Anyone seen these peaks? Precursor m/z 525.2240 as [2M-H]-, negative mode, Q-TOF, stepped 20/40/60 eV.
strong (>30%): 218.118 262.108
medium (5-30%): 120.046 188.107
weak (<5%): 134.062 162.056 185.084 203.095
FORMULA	C14H17NO4
SMILES	COc1cc(CNC(=O)C2CC2C)ccc1C(=O)O
